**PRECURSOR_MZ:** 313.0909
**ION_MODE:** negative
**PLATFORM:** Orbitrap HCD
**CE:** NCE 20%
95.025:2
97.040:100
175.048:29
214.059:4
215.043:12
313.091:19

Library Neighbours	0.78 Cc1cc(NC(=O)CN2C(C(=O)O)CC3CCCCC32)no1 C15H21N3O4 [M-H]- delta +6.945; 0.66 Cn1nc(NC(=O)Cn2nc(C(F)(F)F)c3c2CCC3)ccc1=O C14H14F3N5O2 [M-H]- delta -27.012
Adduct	[M-H]-
Candidate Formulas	C18H18O3S (+1.6 ppm), C16H20F2S2 (+2.3 ppm), C13H13F3N4O2 (-2.8 ppm); 27 CHNOPSFCl formulas within 5 ppm
Formula	C13H13F3N4O2
Fragments	214.059 C9H7F3N3-, 175.048 C7H6F3N2-, 97.040 C4H5N2O-
Smiles	Cc1cc(NC(=O)Cn2nc(C(F)(F)F)cc2C2CC2)no1
